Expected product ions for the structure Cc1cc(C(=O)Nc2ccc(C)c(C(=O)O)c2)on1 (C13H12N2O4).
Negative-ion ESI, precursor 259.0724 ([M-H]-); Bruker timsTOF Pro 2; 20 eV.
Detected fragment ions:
ions <- data.frame(mz_values = c(82.031, 132.046, 176.035, 200.059, 215.081, 259.071),
  intensity_values = c(4, 19, 12, 100, 12, 6))
